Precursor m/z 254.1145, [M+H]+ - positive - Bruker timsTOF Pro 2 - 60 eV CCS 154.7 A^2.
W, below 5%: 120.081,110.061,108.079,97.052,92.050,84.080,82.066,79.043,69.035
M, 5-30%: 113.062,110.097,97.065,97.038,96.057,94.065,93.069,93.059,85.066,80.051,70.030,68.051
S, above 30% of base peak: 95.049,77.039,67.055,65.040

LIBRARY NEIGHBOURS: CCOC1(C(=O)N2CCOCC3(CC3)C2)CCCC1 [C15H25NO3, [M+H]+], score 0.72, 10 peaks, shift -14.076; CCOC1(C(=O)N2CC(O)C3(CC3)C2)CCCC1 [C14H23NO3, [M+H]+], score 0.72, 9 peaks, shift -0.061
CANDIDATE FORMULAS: C9H20NO5P (-2.7 ppm), C11H15N3O4 (+3.8 ppm), C9H17F2N3OS (+4.7 ppm), C11H15F4NO (-6.9 ppm), C8H19N3O4S (-9.5 ppm); 15 CHNOPSFCl formulas within 10 ppm
FORMULA: C11H15N3O4
PRECURSOR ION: C11H16N3O4+
SMILES: CC(NC(=O)C1(C(=O)O)CC1(C)C)c1ncon1
